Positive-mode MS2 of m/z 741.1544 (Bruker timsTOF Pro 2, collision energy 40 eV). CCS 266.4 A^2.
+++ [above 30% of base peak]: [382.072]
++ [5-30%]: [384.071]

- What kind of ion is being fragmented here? [2M+Na]+
- What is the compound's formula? C18H17NO5S
- Assign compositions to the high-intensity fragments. 382.072 C18H17NNaO5S+
